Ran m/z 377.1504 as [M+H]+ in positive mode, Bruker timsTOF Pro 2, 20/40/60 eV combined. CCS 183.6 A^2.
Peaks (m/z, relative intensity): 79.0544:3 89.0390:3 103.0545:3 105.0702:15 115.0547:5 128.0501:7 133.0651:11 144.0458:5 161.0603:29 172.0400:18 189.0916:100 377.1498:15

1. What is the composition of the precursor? C22H21N2O4+
2. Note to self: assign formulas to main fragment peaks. 189.0916 C12H13O2+, 172.0400 C10H6NO2+, 161.0603 C10H9O2+, 144.0458 C9H6NO+, 133.0651 C9H9O+, 128.0501 C9H6N+, 115.0547 C9H7+, 105.0702 C8H9+
3. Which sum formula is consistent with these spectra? C22H20N2O4
4. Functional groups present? amide; benzene ring; pyridine; furan
5. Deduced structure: CCOc1cccc2cc(C(C)NC(=O)c3c[nH]c(=O)c4ccccc34)oc12
